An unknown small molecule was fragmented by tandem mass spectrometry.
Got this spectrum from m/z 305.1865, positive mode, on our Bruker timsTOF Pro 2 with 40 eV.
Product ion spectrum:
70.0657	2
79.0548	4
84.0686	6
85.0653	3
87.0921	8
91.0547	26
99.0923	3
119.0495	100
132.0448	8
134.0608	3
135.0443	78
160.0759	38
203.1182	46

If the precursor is [M+H]+, then M = 305.1865 - 1.0073 = 304.1792 Da.
Exam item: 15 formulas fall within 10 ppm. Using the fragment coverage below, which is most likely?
C17H24N2O3 +1.7 ppm, 100%
C12H25ClN6O +4.6 ppm, 32%
C11H25N6O2P +5.1 ppm, 30%
C10H21FN8O2 +6.8 ppm, 30%
Most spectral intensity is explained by C17H24N2O3; it sits at +1.7 ppm with RDBE 7.
Assigned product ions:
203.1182 C12H15N2O+, loss of C5H10O2
160.0759 C10H10NO+, loss of C7H15NO2
135.0443 C8H7O2+, loss of C9H18N2O
119.0495 C8H7O+, loss of C9H18N2O2
91.0547 C7H7+, loss of C10H18N2O3; benzyl/tropylium
Structural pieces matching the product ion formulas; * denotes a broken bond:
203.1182 *Cc1ccccc1C(=O)N1CCNCC1
135.0443 *OCc1ccccc1C(*)=O
119.0495 *Cc1ccccc1C(*)=O
91.0547 *Cc1ccccc1*
Annotation: O=C(c1ccccc1COC1CCOCC1)N1CCNCC1, C17H24N2O3
